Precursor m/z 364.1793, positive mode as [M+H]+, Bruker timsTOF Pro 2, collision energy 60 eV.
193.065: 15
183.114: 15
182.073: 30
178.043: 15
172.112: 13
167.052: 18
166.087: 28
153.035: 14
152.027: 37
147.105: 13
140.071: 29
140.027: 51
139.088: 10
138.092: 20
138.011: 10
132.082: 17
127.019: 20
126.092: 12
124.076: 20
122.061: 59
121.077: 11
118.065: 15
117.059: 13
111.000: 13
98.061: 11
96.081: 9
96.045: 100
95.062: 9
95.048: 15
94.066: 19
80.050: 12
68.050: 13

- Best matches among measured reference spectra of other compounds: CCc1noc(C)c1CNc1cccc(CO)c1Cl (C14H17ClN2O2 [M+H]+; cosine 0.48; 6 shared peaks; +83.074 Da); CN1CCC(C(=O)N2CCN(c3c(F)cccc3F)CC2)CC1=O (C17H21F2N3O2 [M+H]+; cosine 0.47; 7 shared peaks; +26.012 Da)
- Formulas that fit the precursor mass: C15H27FN3O4P (-0.8 ppm), C19H26ClN3O2 (+1.8 ppm), C17H31ClNO3P (-2.7 ppm), C16H30Cl2F3N (+3.5 ppm); 55 CHNOPSFCl formulas within 10 ppm
- What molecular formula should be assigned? C19H26ClN3O2
- Mass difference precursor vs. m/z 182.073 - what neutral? C9H14N2O2
- 2D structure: CC1(C)CN(c2ccc(Cl)cc2)CCN1C(=O)CC1CCC(=O)NC1
